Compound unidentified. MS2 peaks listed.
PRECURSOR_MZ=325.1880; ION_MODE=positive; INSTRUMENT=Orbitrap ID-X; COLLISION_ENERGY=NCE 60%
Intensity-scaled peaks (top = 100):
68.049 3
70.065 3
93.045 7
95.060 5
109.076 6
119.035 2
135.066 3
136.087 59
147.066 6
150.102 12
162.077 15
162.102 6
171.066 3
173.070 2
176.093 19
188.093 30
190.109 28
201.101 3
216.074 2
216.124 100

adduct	[M+H]+
neutral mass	324.1811
formula	C16H20N8
rdbe	11
groups	aniline nitrogen; piperazine; imidazole; pyrimidine
smiles	CCn1cnc2c(N3CCN(c4ccnc(C)n4)CC3)ncnc21
